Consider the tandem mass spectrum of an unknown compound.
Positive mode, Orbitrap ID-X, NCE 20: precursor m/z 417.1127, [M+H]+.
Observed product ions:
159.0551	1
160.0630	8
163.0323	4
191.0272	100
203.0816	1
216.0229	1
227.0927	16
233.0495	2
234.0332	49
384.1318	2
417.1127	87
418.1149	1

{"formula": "C21H16N6O2S", "smiles": "Cc1ccc(-c2cc3c(=O)[nH]nc(SCc4cc(=O)n5ccccc5n4)n3n2)cc1"}
